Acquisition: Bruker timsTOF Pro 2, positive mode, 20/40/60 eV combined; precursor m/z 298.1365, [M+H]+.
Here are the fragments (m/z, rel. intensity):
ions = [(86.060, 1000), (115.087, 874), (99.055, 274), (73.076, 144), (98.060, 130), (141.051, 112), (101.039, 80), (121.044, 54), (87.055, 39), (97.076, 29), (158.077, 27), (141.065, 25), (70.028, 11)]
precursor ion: C14H18F2N3O2+
fragments: 115.087 C5H11N2O+, 99.055 C4H7N2O+, 98.060 C5H8NO+, 86.060 C4H8NO+, 73.076 C3H9N2+
formula: C14H17F2N3O2
rdbe: 7
smiles: O=C1CCN(C(=O)NCCc2cc(F)ccc2F)CCN1
